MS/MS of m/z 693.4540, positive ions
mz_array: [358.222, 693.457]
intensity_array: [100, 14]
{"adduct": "[2M+Na]+", "formula": "C17H29N5O2", "fragments": "358.222 C17H29N5NaO2+", "instrument": "Bruker timsTOF Pro 2", "collision_energy": "20 eV", "ccs": "258.5"}
